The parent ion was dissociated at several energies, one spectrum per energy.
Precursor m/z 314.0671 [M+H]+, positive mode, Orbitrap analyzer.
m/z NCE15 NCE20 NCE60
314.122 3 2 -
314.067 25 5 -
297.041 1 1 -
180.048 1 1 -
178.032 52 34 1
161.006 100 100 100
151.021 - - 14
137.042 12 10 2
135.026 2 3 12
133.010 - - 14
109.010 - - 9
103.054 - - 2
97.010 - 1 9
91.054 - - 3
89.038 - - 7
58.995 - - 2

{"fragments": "178.032 C9H8NOS+; 161.006 C9H5OS+; 151.021 C8H7OS+; 137.042 C8H9S+; 135.026 C8H7S+; 133.010 C8H5S+", "formula": "C17H15NOS2", "smiles": "N(CC1(c2ccsc2)CC1)C(=O)c1cc2ccccc2s1"}
